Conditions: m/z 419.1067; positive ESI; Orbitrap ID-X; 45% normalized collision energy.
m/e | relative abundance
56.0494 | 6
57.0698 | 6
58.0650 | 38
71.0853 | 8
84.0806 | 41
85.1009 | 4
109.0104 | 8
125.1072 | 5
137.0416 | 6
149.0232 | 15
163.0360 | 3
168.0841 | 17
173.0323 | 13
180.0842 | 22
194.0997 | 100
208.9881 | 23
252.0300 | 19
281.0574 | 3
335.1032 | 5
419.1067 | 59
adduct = [M+H]+
neutral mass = 418.0997
diagnostic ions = 84.0806 = tetrahydropyridinium (piperidine type), 57.0698 = butyl cation
formula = C18H21F3N2O2S2
rdbe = 8
smiles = c1cc(C(F)(F)F)ccc1S(=O)(=O)NCCN1CCC(c2cccs2)CC1
